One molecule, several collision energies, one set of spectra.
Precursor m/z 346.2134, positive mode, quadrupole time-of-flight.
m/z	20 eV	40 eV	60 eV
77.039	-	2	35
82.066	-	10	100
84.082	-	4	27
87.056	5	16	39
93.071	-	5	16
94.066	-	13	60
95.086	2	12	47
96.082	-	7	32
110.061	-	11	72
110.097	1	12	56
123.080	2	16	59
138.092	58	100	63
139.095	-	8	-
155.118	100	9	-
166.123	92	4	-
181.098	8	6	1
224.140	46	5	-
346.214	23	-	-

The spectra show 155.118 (C8H15N2O+) as the strongest signal at low energy, with 82.066 (C5H8N+) taking its place at high energy.
PRECURSOR_TYPE: [M+H]+. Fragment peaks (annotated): 224.140 C11H18N3O2+, 166.123 C10H16NO+, 155.118 C8H15N2O+, 138.092 C8H12NO+, 123.080 C8H11O+, 110.097 C7H12N+, 110.061 C6H8NO+, 96.082 C6H10N+. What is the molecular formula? C19H27N3O3. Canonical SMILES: Cc1cc(C)cc(OCCNC(=O)NC2CCC(=O)NC23CCC3)c1.
